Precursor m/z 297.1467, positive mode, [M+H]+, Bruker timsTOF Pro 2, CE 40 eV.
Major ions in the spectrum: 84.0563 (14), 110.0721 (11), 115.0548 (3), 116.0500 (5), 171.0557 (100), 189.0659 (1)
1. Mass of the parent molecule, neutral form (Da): 296.1386
2. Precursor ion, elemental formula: C15H17N6O+
3. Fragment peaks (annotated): 171.0557 C10H7N2O+, 110.0721 C5H8N3+, 84.0563 C3H6N3+
4. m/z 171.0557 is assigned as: C10H7N2O+
5. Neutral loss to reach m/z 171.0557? C5H10N4
6. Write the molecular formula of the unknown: C15H16N6O
7. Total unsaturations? 11
8. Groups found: amide; benzene ring; pyrazole
9. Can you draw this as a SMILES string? CC(NC(=O)c1cc(-c2ccccc2)[nH]n1)c1nncn1C
10. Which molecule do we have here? N-[1-(4-methyl-4H-1,2,4-triazol-3-yl)ethyl]-5-phenyl-1H-pyrazole-3-carboxamide
